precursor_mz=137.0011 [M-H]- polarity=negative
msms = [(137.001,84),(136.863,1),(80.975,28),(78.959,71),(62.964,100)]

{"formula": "C3H7O4P", "precursor_ion": "C3H6O4P-", "class": "Organic phosphonic acids and derivatives / Organic phosphonic acids", "smiles": "CC1OC1P(=O)(O)O", "name": "Fosfomycin", "main_family": "Streptomycetaceae", "instrument": "Orbitrap ID-X", "collision_energy": "NCE 20%"}
